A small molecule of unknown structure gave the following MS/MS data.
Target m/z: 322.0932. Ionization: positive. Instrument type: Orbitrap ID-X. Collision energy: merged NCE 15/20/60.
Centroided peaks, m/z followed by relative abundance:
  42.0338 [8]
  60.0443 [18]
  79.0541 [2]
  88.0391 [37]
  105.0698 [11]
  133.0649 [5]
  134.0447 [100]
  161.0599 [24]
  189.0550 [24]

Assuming [M+H]+, subtracting the adduct gives 322.0932 - 1.0073 = 321.0859 Da for the neutral.
Tolerance 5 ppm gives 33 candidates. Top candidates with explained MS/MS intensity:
C12H16FNO8 -0.2 ppm, 79%
C8H21ClN3O6P +0.9 ppm, 84%
C15H15NO7 +3.3 ppm, 100%
C13H17F2NO4S +4.0 ppm, 90%
C13H12FN5O4 -4.4 ppm, 100%
Equal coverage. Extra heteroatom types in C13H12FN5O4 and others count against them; C15H15NO7 stands (+3.3 ppm, RDBE 9).
Formulas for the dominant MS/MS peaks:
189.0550 C11H9O3+, loss of C4H7NO4
161.0599 C10H9O2+, loss of C5H7NO5
134.0447 C4H8NO4+, loss of C11H8O3
133.0649 C9H9O+, loss of C6H7NO6
88.0391 C3H6NO2+, loss of C12H10O5
60.0443 C2H6NO+, loss of C13H10O6
42.0338 C2H4N+, loss of C13H12O7
Possible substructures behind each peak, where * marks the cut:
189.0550 *Cc1c(O)ccc2c(C)cc(=O)oc12
161.0599 *c1ccc2c(C)cc(=O)oc2c1*
134.0447 *N(CC(=O)O)CC(=O)O
Our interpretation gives Calcein Blue (C15H15NO7): Cc1cc(=O)oc2c(CN(CC(=O)O)CC(=O)O)c(O)ccc12
Based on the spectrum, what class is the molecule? Coumarins and derivatives / Hydroxycoumarins
